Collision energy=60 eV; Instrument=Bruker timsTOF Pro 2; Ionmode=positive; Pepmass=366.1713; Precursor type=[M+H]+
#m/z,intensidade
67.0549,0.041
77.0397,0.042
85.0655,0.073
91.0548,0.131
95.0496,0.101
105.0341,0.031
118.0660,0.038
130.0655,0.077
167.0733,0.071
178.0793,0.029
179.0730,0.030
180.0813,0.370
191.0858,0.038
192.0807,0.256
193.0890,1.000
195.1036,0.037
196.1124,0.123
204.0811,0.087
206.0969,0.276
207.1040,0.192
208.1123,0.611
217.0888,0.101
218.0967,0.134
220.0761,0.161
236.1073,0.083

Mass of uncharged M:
365.1627
Identify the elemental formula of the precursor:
C22H24NO4+
Which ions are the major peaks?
208.1123 C15H14N+; 206.0969 C15H12N+; 193.0890 C14H11N+; 192.0807 C14H10N+; 180.0813 C13H10N+
Composition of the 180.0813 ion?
C13H10N+
What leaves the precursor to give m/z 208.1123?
C7H10O4
Which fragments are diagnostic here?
91.0548 = benzyl/tropylium
Deduce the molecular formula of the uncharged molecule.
C22H23NO4
Index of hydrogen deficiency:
12
Can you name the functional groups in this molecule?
ester; amide; alcohol; benzene ring
Proposed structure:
O=C(COC(=O)C1(O)CCCC1)N1c2ccccc2CCc2ccccc21
